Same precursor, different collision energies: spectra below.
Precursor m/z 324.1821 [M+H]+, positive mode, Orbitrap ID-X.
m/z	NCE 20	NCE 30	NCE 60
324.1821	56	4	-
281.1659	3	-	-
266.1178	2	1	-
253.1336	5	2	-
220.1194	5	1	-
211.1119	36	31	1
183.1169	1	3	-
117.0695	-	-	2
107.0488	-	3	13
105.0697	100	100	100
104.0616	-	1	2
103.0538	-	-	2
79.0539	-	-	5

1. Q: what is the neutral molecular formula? C18H21N5O
2. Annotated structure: CCn1nnnc1NCc1cccc(OCc2ccc(C)cc2)c1
3. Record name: N-(1-ethyl-1H-tetraazol-5-yl)-N-{3-[(4-methylbenzyl)oxy]benzyl}amine
